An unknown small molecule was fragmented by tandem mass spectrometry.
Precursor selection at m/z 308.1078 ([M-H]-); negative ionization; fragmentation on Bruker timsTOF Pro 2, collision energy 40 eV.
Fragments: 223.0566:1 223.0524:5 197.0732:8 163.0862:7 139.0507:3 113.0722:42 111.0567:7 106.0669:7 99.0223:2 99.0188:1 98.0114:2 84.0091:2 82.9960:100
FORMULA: C14H19N3O3S
NAME: N-(prop-2-en-1-yl)-N'-({[1-(thiophen-2-yl)propyl]carbamoyl}methyl)ethanediamide
SMILES: C=CCNC(=O)C(=O)NCC(=O)NC(CC)c1cccs1
